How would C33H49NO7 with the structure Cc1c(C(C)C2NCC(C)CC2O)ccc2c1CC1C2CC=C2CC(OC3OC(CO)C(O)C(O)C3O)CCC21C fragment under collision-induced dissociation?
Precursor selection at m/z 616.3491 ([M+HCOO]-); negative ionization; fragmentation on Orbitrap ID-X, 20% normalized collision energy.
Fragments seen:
strong (>30%): 44.9976
medium (5-30%): 89.0238 179.0563 616.3469
